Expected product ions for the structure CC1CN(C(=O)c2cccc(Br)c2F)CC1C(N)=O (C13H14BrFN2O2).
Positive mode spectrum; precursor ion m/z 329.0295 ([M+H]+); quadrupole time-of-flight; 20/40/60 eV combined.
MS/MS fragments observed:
> 30 %: m/z 200.936 [C7H3BrFO+]
5–30 %: m/z 312.003 [C13H12BrFNO2+] 172.940 [C6H3BrF+] 329.030 [C13H15BrFN2O2+] 94.022 [C6H3F+]
CCS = 162.6
